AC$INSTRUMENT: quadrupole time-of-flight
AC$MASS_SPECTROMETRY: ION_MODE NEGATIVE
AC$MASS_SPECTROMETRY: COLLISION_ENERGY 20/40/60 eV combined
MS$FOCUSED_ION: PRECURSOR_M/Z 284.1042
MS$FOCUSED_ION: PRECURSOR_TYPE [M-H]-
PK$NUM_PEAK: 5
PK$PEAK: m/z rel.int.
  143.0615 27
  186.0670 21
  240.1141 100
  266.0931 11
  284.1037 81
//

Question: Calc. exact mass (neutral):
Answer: 285.1113
Question: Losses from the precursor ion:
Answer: CO2 (carbon dioxide) to 240.1141
Question: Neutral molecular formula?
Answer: C15H15N3O3
Question: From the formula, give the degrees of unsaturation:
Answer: 10
Question: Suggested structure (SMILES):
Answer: O=C(O)C1CCN(C(=O)c2cc(-c3ccccc3)[nH]n2)C1
